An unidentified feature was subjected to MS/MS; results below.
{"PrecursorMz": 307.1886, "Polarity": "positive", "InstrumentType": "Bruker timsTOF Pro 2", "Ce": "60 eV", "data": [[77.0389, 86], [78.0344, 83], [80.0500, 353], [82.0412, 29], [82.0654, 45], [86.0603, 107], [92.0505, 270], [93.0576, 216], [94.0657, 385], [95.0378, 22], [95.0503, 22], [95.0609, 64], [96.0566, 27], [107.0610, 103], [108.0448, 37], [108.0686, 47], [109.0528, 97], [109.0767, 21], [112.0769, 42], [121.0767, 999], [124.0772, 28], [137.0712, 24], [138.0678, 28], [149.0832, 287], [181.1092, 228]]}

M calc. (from [M+H]+): 307.1886 - 1.0073 = 306.1813 Da
Considering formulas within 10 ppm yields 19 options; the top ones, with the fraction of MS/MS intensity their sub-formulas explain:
C12H27N4O3P -2.5 ppm, 46%
C14H22N6O2 +2.9 ppm, 87%
C9H20F2N10 -8.9 ppm, 66%
Fragment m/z 181.1092 (C8H13N4O+) is derivable from C14H22N6O2 only; C9H20F2N10 lacks the atoms for it.
C14H22N6O2 was retained as the molecular formula: +2.9 ppm, RDBE 7, best fragment agreement.
Reading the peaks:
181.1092 C8H13N4O+, loss of C6H10N2O
149.0832 C7H9N4+, loss of C7H14N2O2
121.0767 C7H9N2+, loss of C7H14N4O2
94.0657 C6H8N+, loss of C8H15N5O2
93.0576 C6H7N+, loss of C8H16N5O2
92.0505 C6H6N+, loss of C8H17N5O2
80.0500 C5H6N+, loss of C9H17N5O2
Taken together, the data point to COC1CN(Cc2nc(C(C)(C)C)no2)CC1c1c[nH]nn1 (C14H22N6O2).
